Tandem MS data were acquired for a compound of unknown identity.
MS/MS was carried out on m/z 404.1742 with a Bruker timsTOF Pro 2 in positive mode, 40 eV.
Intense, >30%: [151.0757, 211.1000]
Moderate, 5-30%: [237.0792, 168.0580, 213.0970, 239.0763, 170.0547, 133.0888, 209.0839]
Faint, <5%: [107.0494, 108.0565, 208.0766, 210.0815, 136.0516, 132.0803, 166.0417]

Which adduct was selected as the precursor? [M+H]+
How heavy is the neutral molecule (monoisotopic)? 403.1663
Looking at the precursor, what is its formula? C21H27ClN3O3+
Determine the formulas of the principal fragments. 237.0792 C12H14ClN2O+, 211.1000 C11H16ClN2+, 151.0757 C9H11O2+
Interpret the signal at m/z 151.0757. C9H11O2+
Interpret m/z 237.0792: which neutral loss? C9H13NO2
Class-specific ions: 107.0494 = hydroxybenzyl
Give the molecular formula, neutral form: C21H26ClN3O3
Index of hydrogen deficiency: 10
Which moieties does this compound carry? methoxy; aniline nitrogen; urea; benzene ring; piperazine; aryl chloride
Which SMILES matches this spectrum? COc1ccc(CNC(=O)N2CCN(c3cc(Cl)ccc3C)CC2)cc1OC
